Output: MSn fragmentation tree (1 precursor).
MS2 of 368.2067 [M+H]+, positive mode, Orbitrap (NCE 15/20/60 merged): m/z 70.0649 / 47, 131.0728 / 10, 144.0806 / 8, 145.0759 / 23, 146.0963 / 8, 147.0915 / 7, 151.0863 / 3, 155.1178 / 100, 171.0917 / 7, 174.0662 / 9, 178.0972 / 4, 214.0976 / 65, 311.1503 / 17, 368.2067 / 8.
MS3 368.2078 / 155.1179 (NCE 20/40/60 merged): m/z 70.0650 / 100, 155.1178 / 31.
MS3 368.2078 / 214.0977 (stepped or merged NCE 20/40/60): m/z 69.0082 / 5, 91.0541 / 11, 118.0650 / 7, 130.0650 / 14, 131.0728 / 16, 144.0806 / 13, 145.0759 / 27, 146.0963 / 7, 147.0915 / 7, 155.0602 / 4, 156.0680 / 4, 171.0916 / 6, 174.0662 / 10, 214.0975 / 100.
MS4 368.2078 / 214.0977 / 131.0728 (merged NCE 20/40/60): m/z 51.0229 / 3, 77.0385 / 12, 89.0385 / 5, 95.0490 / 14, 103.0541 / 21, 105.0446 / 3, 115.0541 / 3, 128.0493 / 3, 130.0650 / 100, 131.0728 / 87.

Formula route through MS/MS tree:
C20H26N5O2+, minus C12H11N3O gives C8H15N2O+
C20H26N5O2+, minus C8H14N2O gives C12H12N3O+
What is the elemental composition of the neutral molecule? C20H25N5O2
Enter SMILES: Cc1ccc(-n2nc(NC(=O)N3CCCC3C(=O)NC3CC3)cc2C)cc1
